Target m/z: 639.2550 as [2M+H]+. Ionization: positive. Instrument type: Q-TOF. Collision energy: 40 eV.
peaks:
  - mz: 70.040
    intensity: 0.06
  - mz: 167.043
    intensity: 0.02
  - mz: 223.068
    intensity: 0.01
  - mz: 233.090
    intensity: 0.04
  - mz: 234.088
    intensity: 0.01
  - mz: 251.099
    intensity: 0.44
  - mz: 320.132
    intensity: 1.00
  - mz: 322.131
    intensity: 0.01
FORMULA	C15H15F2N5O
SMILES	N#Cc1cc(F)c(N2CCCC(O)(Cn3ccnn3)C2)c(F)c1
NAME	3,5-difluoro-4-{3-hydroxy-3-[(1H-1,2,3-triazol-1-yl)methyl]piperidin-1-yl}benzonitrile
